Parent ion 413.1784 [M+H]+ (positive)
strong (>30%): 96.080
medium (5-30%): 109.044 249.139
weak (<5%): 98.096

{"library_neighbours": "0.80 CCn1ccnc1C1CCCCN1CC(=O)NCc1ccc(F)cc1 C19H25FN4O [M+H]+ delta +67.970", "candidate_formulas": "C22H22F2N4O2 (+0.1 ppm), C16H27ClF6N2O (-1.2 ppm), C17H25F5N4S (-2.1 ppm), C18H29N4O3PS (+3.2 ppm), C21H26F2O6 (+3.3 ppm); 71 CHNOPSFCl formulas within 5 ppm", "formula": "C22H22F2N4O2", "precursor_ion": "C22H23F2N4O2+", "smiles": "C1(c2nc(-c3ccc(F)cc3)no2)CCCCN1CC(=O)NCc1ccc(F)cc1", "name": "2-{2-[3-(4-FLUOROPHENYL)-1,2,4-OXADIAZOL-5-YL]PIPERIDIN-1-YL}-N-[(4-FLUOROPHENYL)METHYL]ACETAMIDE", "instrument": "Orbitrap ID-X", "collision_energy": "60% (normalized)"}
